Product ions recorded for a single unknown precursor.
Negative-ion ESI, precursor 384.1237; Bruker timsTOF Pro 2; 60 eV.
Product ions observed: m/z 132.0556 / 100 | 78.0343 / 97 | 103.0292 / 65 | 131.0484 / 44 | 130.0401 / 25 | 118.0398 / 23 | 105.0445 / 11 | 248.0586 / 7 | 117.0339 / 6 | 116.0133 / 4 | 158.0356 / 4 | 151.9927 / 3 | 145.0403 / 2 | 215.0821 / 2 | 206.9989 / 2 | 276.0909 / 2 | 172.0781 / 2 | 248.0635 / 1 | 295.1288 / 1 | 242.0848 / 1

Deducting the [M-H]- adduct from the precursor gives 384.1237 + 1.0073 = 385.1310 Da.
Within 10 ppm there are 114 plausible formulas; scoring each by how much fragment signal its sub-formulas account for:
C14H17F2N7O4 -0.1 ppm, 100%
C16H23N3O6S +0.6 ppm, 100%
C19H20ClN5O2 +1.1 ppm, 100%
C17H16FN7O3 +2.9 ppm, 100%
C17H19N7O2S -2.9 ppm, 100%
The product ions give C19H20ClN5O2 and C14H17F2N7O4 the same support; formula: C19H20ClN5O2 (+1.1 ppm, RDBE 12).
Fragment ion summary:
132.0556 C7H6N3-, loss of C12H13ClN2O2
130.0401 C7H4N3-, loss of C12H15ClN2O2
118.0398 C6H4N3-, loss of C13H15ClN2O2
116.0133 C7H2NO-, loss of C12H17ClN4O
103.0292 C6H3N2-, loss of C13H16ClN3O2
Fragmentation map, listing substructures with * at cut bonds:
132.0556 *c1cncc2ncn(C)c12
130.0401 *c1cncc2ncn(C)c12
118.0398 *c1cncc2ncn(*)c12
Output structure CC(C)CNC(=O)c1ccc(NC(=O)c2cncc3ncn(C)c23)cc1Cl, formula C19H20ClN5O2.
